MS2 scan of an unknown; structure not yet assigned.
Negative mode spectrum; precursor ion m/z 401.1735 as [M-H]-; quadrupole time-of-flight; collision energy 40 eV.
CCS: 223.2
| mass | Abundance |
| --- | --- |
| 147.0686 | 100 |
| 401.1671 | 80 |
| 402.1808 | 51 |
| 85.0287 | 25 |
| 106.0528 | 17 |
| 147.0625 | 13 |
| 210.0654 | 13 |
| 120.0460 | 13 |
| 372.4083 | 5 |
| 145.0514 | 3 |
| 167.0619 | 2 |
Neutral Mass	402.1804
Precursor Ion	C22H21N6O2-
Fragments	210.0654 C12H8N3O-, 120.0460 C7H6NO-, 106.0528 C6H6N2-, 85.0287 C4H5O2-
Formula	C22H22N6O2
Groups	amide; benzene ring; pyridine; pyrazole
Smiles	Cc1nc2ccc(NC(=O)C3CCOC3c3cnn(Cc4ccccc4)c3)cn2n1
